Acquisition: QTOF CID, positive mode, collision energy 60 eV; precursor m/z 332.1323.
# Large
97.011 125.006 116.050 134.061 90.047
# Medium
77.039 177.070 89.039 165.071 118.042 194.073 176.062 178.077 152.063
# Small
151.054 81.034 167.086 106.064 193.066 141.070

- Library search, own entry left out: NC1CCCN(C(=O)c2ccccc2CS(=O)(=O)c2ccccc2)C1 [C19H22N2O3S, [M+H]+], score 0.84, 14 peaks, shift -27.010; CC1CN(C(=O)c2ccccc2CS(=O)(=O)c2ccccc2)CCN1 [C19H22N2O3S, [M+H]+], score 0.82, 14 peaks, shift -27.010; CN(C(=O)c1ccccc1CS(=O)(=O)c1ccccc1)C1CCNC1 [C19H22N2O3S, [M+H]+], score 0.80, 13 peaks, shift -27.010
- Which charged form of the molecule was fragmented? [M+H]+
- Formula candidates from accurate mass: C18H19ClFN3 (-0.4 ppm), C18H21NO3S (+2.4 ppm), C10H18ClN9O2 (-6.6 ppm); 54 CHNOPSFCl formulas within 10 ppm
- What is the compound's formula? C18H21NO3S
- Assign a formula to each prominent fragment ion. 134.061 C8H8NO+; 125.006 C6H5OS+; 118.042 C8H6O+; 116.050 C8H6N+; 97.011 C5H5S+; 90.047 C7H6+; 89.039 C7H5+; 77.039 C6H5+
- Translate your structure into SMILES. CC(C)CNC(=O)c1ccccc1CS(=O)(=O)c1ccccc1
